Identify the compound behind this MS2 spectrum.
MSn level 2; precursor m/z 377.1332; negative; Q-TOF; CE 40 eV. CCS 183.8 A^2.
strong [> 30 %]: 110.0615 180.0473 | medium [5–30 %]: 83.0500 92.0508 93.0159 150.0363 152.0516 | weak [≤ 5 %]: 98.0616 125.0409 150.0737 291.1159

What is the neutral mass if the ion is [M+HCOO]-? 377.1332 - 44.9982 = 332.1350 Da.
Taking C15H19F3N2O3 from the 60 candidates at 10 ppm (+0.7 ppm error, RDBE 6).
Given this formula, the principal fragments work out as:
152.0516 C8H7FNO-, loss of C8H13F2NO4
150.0363 C8H5FNO-, loss of C8H15F2NO4
125.0409 C7H6FO-, loss of C9H14F2N2O4
110.0615 C6H8NO-, loss of C10H12F3NO4
93.0159 C3H3F2O-, loss of C13H17FN2O4
92.0508 C6H6N-, loss of C10H14F3NO5
83.0500 C5H7O-, loss of C11H13F3N2O4
Fragments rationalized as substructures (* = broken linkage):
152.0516 *NCc1ccc(CO)c(F)c1
150.0363 *C(=O)NCc1ccc(*)c(F)c1
125.0409 *c1ccc(CO)c(F)c1
93.0159 *OC(*)(C)C(F)F
Correct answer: CC1(C(F)F)CN(C(=O)NCc2ccc(CO)c(F)c2)CCO1 with formula C15H19F3N2O3
